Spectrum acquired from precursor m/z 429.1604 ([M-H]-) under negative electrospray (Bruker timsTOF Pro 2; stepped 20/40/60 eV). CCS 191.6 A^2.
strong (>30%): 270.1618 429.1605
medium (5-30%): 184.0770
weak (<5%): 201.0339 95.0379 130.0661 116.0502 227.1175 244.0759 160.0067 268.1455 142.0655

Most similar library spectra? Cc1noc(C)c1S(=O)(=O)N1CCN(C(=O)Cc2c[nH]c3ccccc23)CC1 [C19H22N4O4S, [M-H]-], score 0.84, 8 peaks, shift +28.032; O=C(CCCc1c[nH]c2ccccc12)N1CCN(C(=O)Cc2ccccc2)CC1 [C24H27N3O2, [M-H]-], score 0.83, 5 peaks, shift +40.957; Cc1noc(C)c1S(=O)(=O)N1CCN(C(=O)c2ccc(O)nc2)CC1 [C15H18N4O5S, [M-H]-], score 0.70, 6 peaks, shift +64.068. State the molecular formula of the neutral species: C21H26N4O4S. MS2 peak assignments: 270.1618 C16H20N3O-, 201.0339 C7H9N2O3S-, 184.0770 C12H10NO-. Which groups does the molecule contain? amide; sulfonamide; benzene ring; indole; piperazine. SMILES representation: Cc1noc(C)c1S(=O)(=O)N1CCN(C(=O)CCCc2c[nH]c3ccccc23)CC1.
